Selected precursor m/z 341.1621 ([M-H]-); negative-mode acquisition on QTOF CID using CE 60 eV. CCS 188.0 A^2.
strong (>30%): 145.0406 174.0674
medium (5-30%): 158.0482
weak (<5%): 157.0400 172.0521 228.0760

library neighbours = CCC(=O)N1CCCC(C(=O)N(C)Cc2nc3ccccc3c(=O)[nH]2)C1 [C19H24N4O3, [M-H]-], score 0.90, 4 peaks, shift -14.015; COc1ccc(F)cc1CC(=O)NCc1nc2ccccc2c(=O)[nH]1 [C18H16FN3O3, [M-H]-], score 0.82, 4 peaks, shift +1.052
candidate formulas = C18H22N4O3 (+0.5 ppm), C12H23N8O2P (+3.6 ppm), C13H28FN2O5P (-7.6 ppm), C15H32ClO4P (-9.6 ppm); 48 CHNOPSFCl formulas within 10 ppm
formula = C18H22N4O3
fragments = 174.0674 C9H8N3O-, 158.0482 C9H6N2O-, 145.0406 C8H5N2O-
smiles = CC(C)CN1CC(C(=O)NCc2nc3ccccc3c(=O)[nH]2)CC1=O
